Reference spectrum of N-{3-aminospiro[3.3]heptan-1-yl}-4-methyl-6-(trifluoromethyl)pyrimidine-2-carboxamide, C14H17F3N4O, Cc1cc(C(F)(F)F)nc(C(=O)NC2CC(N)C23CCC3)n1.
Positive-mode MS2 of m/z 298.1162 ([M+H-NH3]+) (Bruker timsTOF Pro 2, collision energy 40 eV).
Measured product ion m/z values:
Mz=77.039 | I=94 | ion=C6H5+; Mz=91.054 | I=100 | ion=C7H7+; Mz=161.034 | I=92 | ion=C6H4F3N2+; Mz=231.110 | I=11.
CCS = 163.1
